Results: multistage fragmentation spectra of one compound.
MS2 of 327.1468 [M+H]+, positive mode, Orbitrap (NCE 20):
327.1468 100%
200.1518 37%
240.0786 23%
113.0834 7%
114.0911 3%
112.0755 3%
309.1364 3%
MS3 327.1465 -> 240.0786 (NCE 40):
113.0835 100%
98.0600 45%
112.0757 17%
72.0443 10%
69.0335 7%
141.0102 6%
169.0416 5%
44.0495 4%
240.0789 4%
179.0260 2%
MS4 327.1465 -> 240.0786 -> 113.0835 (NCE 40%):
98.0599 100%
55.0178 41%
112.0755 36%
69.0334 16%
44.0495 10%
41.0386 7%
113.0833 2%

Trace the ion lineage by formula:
C16H24ClN2O3+ -(C4H9NO)-> C12H15ClNO2+ -(C6H4ClO)-> C6H11NO+
1. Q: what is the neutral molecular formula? C16H23ClN2O3
2. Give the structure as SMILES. CC(C)(Oc1ccc(Cl)cc1)C(=O)NCCN1CCOCC1
